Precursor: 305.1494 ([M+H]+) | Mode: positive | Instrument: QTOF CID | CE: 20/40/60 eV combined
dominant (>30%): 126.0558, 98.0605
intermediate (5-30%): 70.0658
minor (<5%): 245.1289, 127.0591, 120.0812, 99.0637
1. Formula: C16H20N2O4
2. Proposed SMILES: c1cccc(CC(NC(=O)CN2CCCC2=O)C(=O)OC)c1
